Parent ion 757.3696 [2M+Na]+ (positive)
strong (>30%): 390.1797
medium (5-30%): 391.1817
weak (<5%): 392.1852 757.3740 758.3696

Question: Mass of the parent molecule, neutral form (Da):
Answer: 367.1896
Question: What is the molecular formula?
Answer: C21H25N3O3
Question: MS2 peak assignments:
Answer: 390.1797 C21H25N3NaO3+
Question: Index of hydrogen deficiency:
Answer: 11
Question: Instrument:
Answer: Bruker timsTOF Pro 2
Question: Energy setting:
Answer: 20 eV
Question: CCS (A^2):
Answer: 264.9
